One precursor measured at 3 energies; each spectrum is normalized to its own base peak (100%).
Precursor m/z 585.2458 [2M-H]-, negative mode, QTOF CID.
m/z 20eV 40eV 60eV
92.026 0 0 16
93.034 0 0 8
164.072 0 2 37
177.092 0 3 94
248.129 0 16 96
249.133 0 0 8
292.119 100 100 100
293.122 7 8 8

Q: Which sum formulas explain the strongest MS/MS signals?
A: 292.119 C15H18NO5-, 248.129 C14H18NO3-, 177.092 C11H13O2-, 164.072 C9H10NO2-, 92.026 C6H4O-
Q: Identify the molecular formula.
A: C15H19NO5
Q: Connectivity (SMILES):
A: CC(NC(=O)c1cccc(OCC2CCCO2)c1)C(=O)O
